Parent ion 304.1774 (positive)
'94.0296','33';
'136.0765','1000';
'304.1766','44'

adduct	[M+H]+
candidate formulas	C7H23ClFN9O (+1.0 ppm), C15H21N5O2 (+2.0 ppm), C10H21F4N5O (+6.3 ppm); 14 CHNOPSFCl formulas within 10 ppm
formula	C15H21N5O2
fragments	136.0765 C8H10NO+, 94.0296 C5H4NO+
rdbe	8
smiles	CC(C)n1cccc1C(=O)N1CCC(O)(Cn2ccnn2)C1
name	1-[1-(propan-2-yl)-1H-pyrrole-2-carbonyl]-3-[(1H-1,2,3-triazol-1-yl)methyl]pyrrolidin-3-ol
instrument	Bruker timsTOF Pro 2
collision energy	20 eV
ccs	171.4
